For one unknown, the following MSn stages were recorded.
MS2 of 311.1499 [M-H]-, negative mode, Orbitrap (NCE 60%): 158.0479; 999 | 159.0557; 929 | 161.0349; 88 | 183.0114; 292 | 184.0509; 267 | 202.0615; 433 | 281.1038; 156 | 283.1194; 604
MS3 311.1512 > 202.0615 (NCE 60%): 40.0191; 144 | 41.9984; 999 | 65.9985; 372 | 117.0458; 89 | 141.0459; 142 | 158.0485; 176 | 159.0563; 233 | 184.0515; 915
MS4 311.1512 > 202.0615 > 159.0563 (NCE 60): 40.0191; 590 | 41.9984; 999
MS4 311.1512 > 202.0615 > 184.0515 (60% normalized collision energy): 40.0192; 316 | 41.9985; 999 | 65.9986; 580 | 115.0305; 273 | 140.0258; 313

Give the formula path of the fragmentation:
C17H19N4O2- -(C7H11N)-> C10H8N3O2- -(CHNO)-> C9H7N2O-
C17H19N4O2- -(C7H11N)-> C10H8N3O2- -(H2O)-> C10H6N3O-
1. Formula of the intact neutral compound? C17H20N4O2
2. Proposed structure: Cc1nc2cc(C(=O)NC3CCNC34CCC4)ccc2c(=O)[nH]1
